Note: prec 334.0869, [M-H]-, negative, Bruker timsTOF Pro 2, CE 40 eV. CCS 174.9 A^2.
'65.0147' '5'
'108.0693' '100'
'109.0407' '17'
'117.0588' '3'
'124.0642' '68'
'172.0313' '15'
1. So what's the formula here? C15H17N3O4S
2. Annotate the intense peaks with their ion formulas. 172.0313 C6H8N2O2S-; 108.0693 C6H8N2-; 65.0147 C3HN2-
3. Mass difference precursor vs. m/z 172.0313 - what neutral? C9H8NO2
4. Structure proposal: CC(C)c1nc(S(=O)(=O)N2CCc3cc(C(=O)O)ccc32)c[nH]1
